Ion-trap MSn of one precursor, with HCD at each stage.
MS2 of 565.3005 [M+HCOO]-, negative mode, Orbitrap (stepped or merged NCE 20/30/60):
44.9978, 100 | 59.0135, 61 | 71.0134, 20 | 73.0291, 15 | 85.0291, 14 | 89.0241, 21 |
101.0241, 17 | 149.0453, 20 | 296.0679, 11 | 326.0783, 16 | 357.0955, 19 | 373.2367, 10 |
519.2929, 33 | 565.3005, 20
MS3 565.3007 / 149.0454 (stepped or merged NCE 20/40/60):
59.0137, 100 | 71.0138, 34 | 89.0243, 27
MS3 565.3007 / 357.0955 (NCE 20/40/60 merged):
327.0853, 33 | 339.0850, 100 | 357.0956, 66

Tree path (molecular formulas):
C30H45O10-, minus C25H36O5 gives C5H9O5-
Formula: C29H44O8
Smiles: CC1OC(OC2CCC3(C)C(CCC4C3CCC3(C)C(C5=CC(=O)OC5)CCC43O)C2)C(O)C(O)C1O
Name: Evomonoside
Reported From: Erysimum marshallii, Thevetia peruviana, Thevetia ahouai
